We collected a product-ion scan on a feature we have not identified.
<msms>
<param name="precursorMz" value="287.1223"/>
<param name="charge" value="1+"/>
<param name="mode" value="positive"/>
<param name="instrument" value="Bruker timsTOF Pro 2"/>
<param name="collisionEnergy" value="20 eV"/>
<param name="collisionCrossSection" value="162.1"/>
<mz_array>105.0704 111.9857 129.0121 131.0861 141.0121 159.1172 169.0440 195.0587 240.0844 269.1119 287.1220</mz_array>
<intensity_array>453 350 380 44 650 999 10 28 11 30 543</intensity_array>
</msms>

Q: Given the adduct [M+H]+, what is the neutral mass? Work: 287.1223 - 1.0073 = 286.1150 Da.
Mass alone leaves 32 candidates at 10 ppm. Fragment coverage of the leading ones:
C13H19FN2O2S -0.4 ppm, 97%
C16H18N2OS +3.6 ppm, 99%
C15H20ClFO2 +5.0 ppm, 86%
C14H20FO3P +5.6 ppm, 52%
C13H22N2OS2 -8.1 ppm, 97%
Both C16H18N2OS and C13H22N2OS2 annotate the same product ions, yet the formula is C16H18N2OS (+3.6 ppm, RDBE 9).
Going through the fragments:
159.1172 C12H15+, loss of C4H4N2OS
141.0121 C5H5N2OS+, loss of C11H14
129.0121 C4H5N2OS+, loss of C12H14
111.9857 C4H2NOS+, loss of C12H17N
105.0704 C8H9+, loss of C8H10N2OS
Bond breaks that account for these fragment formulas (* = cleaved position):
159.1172 *CCCC(*)Cc1ccc(C)cc1
141.0121 *CN(*)C(=O)c1cscn1
129.0121 *N(*)C(=O)c1cscn1
111.9857 *C(=O)c1cscn1
We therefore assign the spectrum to c1cc(CC2CCCN2C(=O)c2cscn2)ccc1C, a compound of formula C16H18N2OS.
Because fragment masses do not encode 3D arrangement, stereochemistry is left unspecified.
